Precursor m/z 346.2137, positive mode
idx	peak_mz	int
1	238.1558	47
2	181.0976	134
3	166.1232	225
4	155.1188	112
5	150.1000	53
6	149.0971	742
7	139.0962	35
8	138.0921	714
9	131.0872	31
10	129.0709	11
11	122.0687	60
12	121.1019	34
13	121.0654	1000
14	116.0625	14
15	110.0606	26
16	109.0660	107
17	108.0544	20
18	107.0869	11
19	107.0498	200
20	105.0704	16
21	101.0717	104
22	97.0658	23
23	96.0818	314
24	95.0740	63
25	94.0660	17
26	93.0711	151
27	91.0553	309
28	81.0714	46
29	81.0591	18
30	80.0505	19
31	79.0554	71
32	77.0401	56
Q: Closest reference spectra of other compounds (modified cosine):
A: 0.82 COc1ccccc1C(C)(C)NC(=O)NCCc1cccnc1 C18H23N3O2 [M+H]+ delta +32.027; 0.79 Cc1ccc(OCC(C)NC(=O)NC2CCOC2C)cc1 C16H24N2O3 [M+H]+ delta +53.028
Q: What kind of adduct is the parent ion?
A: [M+H]+
Q: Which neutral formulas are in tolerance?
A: C12H27N9OS (+1.4 ppm), C19H27N3O3 (+3.4 ppm), C17H29F2N3S (+4.1 ppm), C9H25F2N9O3 (+4.6 ppm), C14H25F2N7O (-7.1 ppm); 26 CHNOPSFCl formulas within 10 ppm
Q: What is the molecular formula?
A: C19H27N3O3
Q: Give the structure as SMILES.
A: Cc1ccc(OCC(C)NC(=O)NC(C)Cc2c(C)noc2C)cc1
Q: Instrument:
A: Bruker timsTOF Pro 2
Q: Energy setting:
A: 40 eV
Q: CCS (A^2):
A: 182.5
